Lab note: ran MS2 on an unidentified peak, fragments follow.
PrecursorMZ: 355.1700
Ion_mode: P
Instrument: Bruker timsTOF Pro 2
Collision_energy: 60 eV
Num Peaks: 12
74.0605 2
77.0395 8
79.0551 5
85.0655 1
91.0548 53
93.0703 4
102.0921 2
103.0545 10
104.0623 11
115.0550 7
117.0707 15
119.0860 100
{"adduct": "[M+H]+", "formula": "C17H26N2O4S", "smiles": "CCOC1CC1NC(=O)CCNS(=O)(=O)c1c(C)cc(C)cc1C"}
